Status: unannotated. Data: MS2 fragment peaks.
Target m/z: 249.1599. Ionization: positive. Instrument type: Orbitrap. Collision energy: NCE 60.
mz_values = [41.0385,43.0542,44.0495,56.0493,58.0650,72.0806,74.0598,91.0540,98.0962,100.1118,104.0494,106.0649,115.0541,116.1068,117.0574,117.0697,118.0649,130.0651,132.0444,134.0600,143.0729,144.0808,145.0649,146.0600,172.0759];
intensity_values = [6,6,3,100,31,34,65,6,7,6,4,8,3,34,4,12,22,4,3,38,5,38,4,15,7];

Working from [M+H]+: M = 249.1599 - 1.0073 = 248.1526 Da.
Note: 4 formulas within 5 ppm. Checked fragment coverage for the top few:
C14H20N2O2 +0.6 ppm, 99%
C7H20N8S -2.2 ppm, 41%
C11H21FN2O3 -4.0 ppm, 63%
C9H21ClN6 +4.0 ppm, 48%
Fragment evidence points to C14H20N2O2; deviation +0.6 ppm, 6 rings plus double bonds.
Fragment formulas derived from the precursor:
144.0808 C10H10N+, loss of C4H11NO2
134.0600 C8H8NO+, loss of C6H13NO
116.1068 C6H14NO+, loss of C8H7NO
74.0598 C3H8NO+, loss of C11H13NO
56.0493 C3H6N+, loss of C11H15NO2
Give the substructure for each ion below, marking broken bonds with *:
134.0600 *Oc1cccc2[nH]ccc12
116.1068 *CC(O)CNC(C)C
74.0598 *CC(O)CN*
56.0493 *NC(C)C
Answer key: pindolol (C14H20N2O2); SMILES c1c[nH]c2cccc(OCC(O)CNC(C)C)c12
